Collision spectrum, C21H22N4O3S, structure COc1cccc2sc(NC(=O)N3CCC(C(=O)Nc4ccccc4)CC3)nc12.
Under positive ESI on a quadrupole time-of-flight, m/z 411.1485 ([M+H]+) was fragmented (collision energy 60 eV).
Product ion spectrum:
84.0813 : 9; 94.0657 : 4; 112.0765 : 15; 136.0097 : 2; 191.9997 : 100; 207.0231 : 46
Ion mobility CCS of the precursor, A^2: 191.3
